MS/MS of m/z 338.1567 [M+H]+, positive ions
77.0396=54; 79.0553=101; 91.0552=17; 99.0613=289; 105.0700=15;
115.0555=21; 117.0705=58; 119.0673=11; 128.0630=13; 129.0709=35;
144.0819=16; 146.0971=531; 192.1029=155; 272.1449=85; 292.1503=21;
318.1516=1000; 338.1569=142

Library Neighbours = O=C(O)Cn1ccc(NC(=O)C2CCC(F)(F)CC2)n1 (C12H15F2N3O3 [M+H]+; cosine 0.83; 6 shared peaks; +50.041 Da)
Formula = C18H21F2NO3
Fragments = 318.1516 C18H21FNO3+; 272.1449 C17H19FNO+; 99.0613 C6H8F+
Neutral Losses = FH (hydrogen fluoride) to 318.1516
Smiles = O=C(C1CCC(F)(F)CC1)N1CCC(C(=O)O)(c2ccccc2)C1
Instrument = Bruker timsTOF Pro 2
Collision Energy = 20/40/60 eV combined
Ccs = 179.4
